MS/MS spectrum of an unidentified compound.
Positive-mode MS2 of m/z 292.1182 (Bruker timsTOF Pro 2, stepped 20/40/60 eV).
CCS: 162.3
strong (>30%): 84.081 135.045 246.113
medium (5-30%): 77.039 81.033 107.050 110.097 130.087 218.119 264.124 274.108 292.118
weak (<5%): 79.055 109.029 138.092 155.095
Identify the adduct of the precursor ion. [M+H]+. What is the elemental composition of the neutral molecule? C15H17NO5. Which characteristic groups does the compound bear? carboxylic acid; amide; benzene ring; piperidine. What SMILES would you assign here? O=C(O)C1CCCCN1C(=O)C1COc2ccccc2O1.
